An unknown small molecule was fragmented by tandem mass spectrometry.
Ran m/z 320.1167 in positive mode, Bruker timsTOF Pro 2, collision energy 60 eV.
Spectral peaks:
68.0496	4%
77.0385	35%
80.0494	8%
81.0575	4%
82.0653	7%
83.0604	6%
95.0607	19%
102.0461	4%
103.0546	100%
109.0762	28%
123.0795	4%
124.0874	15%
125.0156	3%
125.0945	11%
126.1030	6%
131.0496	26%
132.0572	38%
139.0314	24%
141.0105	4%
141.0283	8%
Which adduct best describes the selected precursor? [M+H]+
Label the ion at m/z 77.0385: C6H5+
The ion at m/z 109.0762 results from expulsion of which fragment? C10H10ClNO2
Deduce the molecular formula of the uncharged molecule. C16H18ClN3O2
Assigned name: 6-chloro-N-(3-ethyl-1-methyl-1H-pyrazol-4-yl)-3,4-dihydro-2H-1-benzopyran-3-carboxamide
SMILES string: CCc1nn(C)cc1NC(=O)C1COc2ccc(Cl)cc2C1
